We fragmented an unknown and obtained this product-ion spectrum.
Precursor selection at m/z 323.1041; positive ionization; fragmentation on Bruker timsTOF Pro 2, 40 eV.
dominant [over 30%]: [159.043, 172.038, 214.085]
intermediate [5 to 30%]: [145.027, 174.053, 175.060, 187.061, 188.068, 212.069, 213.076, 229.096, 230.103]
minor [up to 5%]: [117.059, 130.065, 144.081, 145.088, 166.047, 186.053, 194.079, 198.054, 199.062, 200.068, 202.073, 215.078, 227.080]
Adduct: [M+H]+
Formula: C13H17F3N2O2S
Smiles: CCS(=O)(=O)NC1CCN(c2ccc(C(F)(F)F)cc2)C1
Name: N-{1-[4-(trifluoromethyl)phenyl]pyrrolidin-3-yl}ethane-1-sulfonamide
